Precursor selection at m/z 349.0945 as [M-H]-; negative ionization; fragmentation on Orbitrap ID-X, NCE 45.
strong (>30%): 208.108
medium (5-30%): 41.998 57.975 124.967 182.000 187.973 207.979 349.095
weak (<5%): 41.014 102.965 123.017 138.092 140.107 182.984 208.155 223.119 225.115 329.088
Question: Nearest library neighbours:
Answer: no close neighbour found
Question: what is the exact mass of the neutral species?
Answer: 350.1024
Question: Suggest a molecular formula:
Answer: C13H17F3N4O2S
Question: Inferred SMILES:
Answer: O=C(Nc1nnc(CC(F)(F)F)s1)N1CCCC1C1CCCO1
